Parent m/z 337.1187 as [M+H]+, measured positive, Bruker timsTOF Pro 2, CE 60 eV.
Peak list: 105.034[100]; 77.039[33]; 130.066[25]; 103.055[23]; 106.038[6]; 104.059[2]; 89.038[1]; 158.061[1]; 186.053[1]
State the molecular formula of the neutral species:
C19H16N2O4
In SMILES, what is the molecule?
Cc1nc(C(=O)OCC(=O)Nc2ccccc2)c(-c2ccccc2)o1
